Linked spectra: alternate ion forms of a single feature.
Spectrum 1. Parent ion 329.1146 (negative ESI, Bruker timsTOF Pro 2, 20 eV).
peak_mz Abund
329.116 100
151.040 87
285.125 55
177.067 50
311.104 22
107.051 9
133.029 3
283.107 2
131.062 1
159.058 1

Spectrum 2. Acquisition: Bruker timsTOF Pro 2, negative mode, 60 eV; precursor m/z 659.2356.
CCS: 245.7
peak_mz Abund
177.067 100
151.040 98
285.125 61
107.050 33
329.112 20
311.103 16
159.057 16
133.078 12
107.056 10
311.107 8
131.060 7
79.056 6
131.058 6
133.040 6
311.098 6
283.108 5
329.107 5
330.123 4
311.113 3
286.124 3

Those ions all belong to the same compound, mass 330.1219 from 329.1146 as [M-H]-, 330.1214 from 659.2356 as [2M-H]-.
FORMULA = C17H18N2O5
FRAGMENTS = from the [M-H]- precursor, 311.104 C17H15N2O4-, 285.125 C16H17N2O3-, 177.067 C9H9N2O2-, 151.040 C8H7O3-, 107.051 C7H7O-
SMILES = O=C(O)C1CC=CCC1C(=O)Nc1ccc(N2CCOC2=O)cc1
